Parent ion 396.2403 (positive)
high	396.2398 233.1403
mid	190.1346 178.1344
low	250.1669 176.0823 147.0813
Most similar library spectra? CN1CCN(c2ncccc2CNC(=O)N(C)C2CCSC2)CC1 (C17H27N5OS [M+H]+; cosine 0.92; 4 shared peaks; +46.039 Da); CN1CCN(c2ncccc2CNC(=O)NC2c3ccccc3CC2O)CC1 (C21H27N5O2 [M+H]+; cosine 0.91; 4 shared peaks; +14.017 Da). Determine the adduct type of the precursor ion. [M+H]+. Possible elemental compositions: C22H29N5O2 (+2.3 ppm), C17H35FN3O4P (-4.8 ppm), C19H33N5O2S (-6.3 ppm), C15H34N5O5P (+8.3 ppm), C20H28F3N5 (+8.5 ppm); 37 CHNOPSFCl formulas within 10 ppm. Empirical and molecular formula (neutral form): C22H29N5O2. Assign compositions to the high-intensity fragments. 250.1669 C12H20N5O+, 233.1403 C12H17N4O+, 190.1346 C11H16N3+, 178.1344 C10H16N3+. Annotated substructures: methoxy; tertiary amine; urea; benzene ring; pyridine; piperazine. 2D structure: COc1cccc2c1CCC2NC(=O)NCc1cccnc1N1CCN(C)CC1. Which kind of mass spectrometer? Bruker timsTOF Pro 2. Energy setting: 20 eV. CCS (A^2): 194.3.
